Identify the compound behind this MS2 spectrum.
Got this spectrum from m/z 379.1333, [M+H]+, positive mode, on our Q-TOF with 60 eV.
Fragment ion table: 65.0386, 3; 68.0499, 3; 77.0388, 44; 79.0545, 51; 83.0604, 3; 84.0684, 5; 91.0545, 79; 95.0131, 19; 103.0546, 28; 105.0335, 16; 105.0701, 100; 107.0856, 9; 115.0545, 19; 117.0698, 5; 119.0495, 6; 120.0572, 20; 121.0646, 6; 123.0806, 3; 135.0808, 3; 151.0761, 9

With [M+H]+ as the ion type, we get M = 379.1333 - 1.0073 = 378.1260.
Formula: C18H22N2O5S, +2.9 ppm, RDBE 9 (one of 132 candidates at 10 ppm).
Peak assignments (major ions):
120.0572 C8H8O+, loss of C10H15N2O4S
105.0701 C8H9+, loss of C10H14N2O5S
103.0546 C8H7+, loss of C10H16N2O5S
91.0545 C7H7+, loss of C11H16N2O5S
77.0388 C6H5+, loss of C12H18N2O5S; phenyl
Annotation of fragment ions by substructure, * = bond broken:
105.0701 *c1ccc(*)c(C)c1C
103.0546 *c1ccc(*)c(C)c1C
In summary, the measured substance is COc1ccc(S(=O)(=O)N2CCN(C(=O)c3ccco3)CC2)c(C)c1C, of composition C18H22N2O5S.
